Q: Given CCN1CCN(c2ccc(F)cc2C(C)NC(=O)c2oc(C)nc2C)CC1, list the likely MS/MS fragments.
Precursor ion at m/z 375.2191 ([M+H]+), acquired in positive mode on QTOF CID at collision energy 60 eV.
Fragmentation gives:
strong (>30%): 84.081 162.072 148.056 150.071 163.079 96.045 149.064 206.121
CCS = 189.9
